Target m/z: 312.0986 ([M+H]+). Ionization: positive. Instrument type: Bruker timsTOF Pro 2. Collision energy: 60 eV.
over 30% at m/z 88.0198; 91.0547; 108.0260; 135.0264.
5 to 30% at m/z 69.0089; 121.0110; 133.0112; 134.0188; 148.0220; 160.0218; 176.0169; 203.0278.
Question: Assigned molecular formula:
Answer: C14H15F2N3OS
Question: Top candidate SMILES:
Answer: CCN(CC(F)F)C(=O)Nc1ncc(-c2ccccc2)s1
